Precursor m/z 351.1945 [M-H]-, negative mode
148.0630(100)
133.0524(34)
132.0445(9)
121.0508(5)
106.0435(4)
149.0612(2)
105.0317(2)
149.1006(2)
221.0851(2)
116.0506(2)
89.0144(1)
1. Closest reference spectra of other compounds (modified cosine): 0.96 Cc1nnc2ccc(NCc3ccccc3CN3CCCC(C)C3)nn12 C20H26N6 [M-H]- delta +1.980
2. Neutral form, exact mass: 352.2012
3. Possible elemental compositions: C19H24N6O (+1.8 ppm), C13H29ClN6O3 (+8.0 ppm), C19H29FN2OS (+9.4 ppm); 37 CHNOPSFCl formulas within 10 ppm
4. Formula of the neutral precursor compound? C19H24N6O
5. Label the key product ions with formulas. 148.0630 C6H6N5-, 133.0524 C6H5N4-, 121.0508 C5H5N4-
6. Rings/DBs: 11
7. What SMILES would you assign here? N1(Cc2ccccc2CNc2ccc3nnc(C)n3n2)CCC(O)CC1
8. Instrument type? Bruker timsTOF Pro 2
9. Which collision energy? 40 eV
10. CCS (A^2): 190.7
